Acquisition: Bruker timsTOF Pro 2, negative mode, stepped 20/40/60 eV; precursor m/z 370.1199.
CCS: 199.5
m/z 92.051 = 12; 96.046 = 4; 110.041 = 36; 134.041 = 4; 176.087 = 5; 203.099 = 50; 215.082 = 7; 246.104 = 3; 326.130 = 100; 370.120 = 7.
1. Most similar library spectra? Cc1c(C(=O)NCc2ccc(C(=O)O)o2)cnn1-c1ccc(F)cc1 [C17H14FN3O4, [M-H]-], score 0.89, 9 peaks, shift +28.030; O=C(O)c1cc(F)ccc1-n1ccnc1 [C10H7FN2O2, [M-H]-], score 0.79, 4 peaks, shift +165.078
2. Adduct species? [M-H]-
3. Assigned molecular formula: C19H18FN3O4
4. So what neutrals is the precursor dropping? CO2 (carbon dioxide) to 326.130
5. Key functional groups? carboxylic acid; amide; benzene ring; furan; pyrazole; aryl fluoride
6. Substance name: 5-({[1-(4-fluorophenyl)-5-(propan-2-yl)-1H-pyrazol-4-yl]formamido}methyl)furan-2-carboxylic acid
7. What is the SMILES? N(Cc1ccc(C(=O)O)o1)C(=O)c1cnn(-c2ccc(F)cc2)c1C(C)C
